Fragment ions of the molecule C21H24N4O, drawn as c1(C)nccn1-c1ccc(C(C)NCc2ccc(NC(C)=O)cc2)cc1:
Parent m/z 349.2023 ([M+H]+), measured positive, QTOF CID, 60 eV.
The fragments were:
m/z	RelativeIntensity	Ion
91.055	144	C7H7+
106.066	79	C7H8N+
118.066	423	C8H8N+
144.081	115
158.084	193	C10H10N2+
185.108	761	C12H13N2+
186.103	999	C11H12N3+
Collision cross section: 181.0
